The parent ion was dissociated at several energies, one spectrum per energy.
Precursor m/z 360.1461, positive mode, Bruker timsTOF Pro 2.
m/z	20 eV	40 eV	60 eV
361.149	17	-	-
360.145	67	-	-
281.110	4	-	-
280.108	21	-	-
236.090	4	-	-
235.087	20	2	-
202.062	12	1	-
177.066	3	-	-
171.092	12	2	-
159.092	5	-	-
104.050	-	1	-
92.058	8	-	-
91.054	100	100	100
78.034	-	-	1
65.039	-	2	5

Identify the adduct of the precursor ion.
[M+H]+
Assign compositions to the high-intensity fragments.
280.108 C16H14N3O2+, 202.062 C10H8N3O2+, 171.092 C11H11N2+, 91.054 C7H7+
What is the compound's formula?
C20H17N5O2
Proposed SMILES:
c1cncn1Cc1ccc(CNC(=O)c2cc(-c3ccccn3)no2)cc1
